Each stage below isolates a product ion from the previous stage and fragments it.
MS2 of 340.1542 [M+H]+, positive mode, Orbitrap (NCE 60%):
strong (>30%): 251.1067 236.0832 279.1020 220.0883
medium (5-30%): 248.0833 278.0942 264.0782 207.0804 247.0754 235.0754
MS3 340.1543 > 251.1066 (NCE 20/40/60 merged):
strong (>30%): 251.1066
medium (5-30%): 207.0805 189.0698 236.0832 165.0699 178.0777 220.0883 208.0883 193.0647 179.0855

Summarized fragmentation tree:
C20H22NO4+ -(C3H7NO2)-> C17H15O2+
State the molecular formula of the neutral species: C20H21NO4. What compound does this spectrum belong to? L-dicentrine. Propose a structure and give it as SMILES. COc1cc2c(cc1OC)-c1c3c(cc4c1C(C2)N(C)CC4)OCO3.
